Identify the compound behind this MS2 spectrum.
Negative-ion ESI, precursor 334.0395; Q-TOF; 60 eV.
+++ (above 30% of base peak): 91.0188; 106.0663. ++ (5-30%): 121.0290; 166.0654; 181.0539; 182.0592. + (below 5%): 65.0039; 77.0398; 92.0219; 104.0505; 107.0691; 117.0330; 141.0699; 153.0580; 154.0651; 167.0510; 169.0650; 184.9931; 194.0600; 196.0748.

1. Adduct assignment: [M-H]-
2. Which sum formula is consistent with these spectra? C15H13NO6S
3. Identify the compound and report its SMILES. CN(c1ccccc1C(=O)O)S(=O)(=O)c1ccc2c(c1)OCO2
